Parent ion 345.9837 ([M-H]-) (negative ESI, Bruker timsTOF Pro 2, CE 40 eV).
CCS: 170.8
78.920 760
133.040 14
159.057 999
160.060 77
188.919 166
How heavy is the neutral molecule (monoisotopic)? 346.9906. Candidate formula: C14H10BrN3O3. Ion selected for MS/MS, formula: C14H9BrN3O3-. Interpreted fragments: 78.920 Br-. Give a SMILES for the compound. CC(=O)Nc1ccccc1-c1noc(-c2coc(Br)c2)n1.
